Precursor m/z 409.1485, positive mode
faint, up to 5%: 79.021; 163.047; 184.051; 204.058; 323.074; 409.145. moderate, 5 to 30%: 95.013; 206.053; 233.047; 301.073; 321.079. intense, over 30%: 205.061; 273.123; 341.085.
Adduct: [M+H]+
Formula: C19H19F3N4O3
Fragments: 341.085 C17H11F2N4O2+; 273.123 C15H17N2O3+; 205.061 C10H9N2O3+
Groups: amide; furan; pyrazole; trifluoromethyl
Smiles: O=C(c1cc(-c2ccco2)on1)N(CCn1ccc(C(F)(F)F)n1)C1CCCC1
Instrument: Orbitrap ID-X
Collision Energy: NCE 20%
